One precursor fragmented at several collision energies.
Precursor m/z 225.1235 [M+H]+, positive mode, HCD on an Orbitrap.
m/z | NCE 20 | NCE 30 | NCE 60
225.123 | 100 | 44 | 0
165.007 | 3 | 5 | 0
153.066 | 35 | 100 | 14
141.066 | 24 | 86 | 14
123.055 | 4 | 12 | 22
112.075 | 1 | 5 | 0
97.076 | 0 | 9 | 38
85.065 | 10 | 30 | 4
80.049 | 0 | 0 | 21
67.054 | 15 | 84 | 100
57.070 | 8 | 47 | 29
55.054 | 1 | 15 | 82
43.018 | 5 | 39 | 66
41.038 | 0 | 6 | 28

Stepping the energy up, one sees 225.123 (C11H17N2O3+) lose its lead to 67.054 (C5H7+).
Can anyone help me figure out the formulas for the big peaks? 153.066 C7H9N2O2+, 141.066 C6H9N2O2+, 123.055 C6H7N2O+, 97.076 C5H9N2+, 85.065 C5H9O+, 80.049 C5H6N+, 67.054 C5H7+, 57.070 C4H9+. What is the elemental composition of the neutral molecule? C11H16N2O3. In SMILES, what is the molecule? Cc1nn(C2CCOCC2)c(C)c1C(=O)O.
